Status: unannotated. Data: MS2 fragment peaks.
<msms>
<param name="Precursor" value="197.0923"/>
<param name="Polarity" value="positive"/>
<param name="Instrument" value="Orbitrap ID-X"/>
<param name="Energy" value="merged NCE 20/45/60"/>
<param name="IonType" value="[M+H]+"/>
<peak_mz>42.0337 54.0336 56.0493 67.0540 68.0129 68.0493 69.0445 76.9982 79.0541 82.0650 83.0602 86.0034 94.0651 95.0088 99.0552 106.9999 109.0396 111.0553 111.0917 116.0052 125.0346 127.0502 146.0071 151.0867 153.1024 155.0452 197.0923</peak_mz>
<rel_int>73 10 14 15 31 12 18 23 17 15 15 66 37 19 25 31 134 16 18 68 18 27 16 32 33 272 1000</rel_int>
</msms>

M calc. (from [M+H]+): 197.0923 - 1.0073 = 196.0850 Da
There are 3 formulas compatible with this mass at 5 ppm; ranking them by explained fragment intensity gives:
C9H12N2O3 +1.2 ppm, 84%
C7H14F2N2S +2.3 ppm, 44%
C6H13FN2O4 -4.6 ppm, 12%
The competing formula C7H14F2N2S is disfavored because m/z 109.0396, explained by C9H12N2O3 as C5H5N2O+, is not a subformula ion of it.
Final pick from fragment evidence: C9H12N2O3, at +1.2 ppm, RDBE 5.
Major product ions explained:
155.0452 C6H7N2O3+, loss of C3H6
153.1024 C8H13N2O+, loss of carbon dioxide (CO2)
151.0867 C8H11N2O+, loss of formic acid (or H2O + CO) (CH2O2)
109.0396 C5H5N2O+, loss of C4H8O2
106.9999 C5HNO2+, loss of C4H12NO
Substructures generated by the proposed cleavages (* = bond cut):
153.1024 *c1c2n(c(=O)n1C)CCCC2
151.0867 *c1c2n(c(=O)n1C)CCCC2
So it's Cn1c(C(=O)O)c2n(c1=O)CCCC2, which fits C9H12N2O3.
